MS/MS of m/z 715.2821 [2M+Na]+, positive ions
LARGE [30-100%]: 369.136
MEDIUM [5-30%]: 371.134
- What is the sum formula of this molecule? C17H22N4O2S
- rdbe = 9
- Instrument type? Bruker timsTOF Pro 2
- Which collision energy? 40 eV
- Collision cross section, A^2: 263.2
